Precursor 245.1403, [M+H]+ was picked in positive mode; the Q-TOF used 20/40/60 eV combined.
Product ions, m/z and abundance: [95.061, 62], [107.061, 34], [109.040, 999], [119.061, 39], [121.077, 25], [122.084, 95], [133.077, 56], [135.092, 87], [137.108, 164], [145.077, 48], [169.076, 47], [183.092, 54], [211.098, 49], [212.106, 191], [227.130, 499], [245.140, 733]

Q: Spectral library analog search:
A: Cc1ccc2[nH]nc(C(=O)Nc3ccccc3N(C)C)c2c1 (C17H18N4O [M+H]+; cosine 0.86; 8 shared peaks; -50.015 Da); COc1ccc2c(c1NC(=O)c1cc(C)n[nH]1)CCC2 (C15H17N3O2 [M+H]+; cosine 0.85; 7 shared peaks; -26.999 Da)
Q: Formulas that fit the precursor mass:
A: C10H17FN4O2 (-2.2 ppm), C13H16N4O (+2.5 ppm), C12H21ClN2O (-5.0 ppm), C12H20O5 (+8.0 ppm); 9 CHNOPSFCl formulas within 10 ppm
Q: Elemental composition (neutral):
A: C13H16N4O
Q: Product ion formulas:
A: 227.130 C13H15N4+, 212.106 C12H12N4+, 211.098 C12H11N4+, 137.108 C8H13N2+, 135.092 C8H11N2+, 133.077 C8H9N2+, 122.084 C7H10N2+, 109.040 C5H5N2O+
Q: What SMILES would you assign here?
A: Cc1cc(C(=O)Nc2ccccc2N(C)C)[nH]n1
